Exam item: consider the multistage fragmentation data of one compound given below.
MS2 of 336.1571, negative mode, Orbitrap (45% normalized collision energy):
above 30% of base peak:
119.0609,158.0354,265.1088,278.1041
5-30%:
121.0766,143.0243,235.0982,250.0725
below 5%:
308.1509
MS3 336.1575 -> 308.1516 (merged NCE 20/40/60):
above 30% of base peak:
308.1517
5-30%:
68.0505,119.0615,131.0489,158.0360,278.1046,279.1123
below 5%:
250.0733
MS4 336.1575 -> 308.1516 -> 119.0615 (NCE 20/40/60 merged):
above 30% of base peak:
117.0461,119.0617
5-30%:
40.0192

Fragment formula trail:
C17H18N7O- -(N2)-> C17H18N5O- -(C10H11N3O)-> C7H7N2-
adduct	[M-H]-
formula	C17H19N7O
smiles	CCn1nnnc1-c1cccc(NC(=O)c2cnc3n2CCCC3)c1
